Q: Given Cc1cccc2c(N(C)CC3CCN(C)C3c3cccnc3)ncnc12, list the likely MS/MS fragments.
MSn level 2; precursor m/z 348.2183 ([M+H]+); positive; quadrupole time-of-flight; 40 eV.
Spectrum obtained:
- (130.066; 186) "C9H8N+"
- (132.081; 330) "C9H10N+"
- (145.077; 971) "C9H9N2+"
- (161.108; 319) "C10H13N2+"
- (171.080; 260) "C10H9N3+"
- (173.108; 146) "C11H13N2+"
- (175.123; 107) "C11H15N2+"
- (186.103; 999) "C11H12N3+"
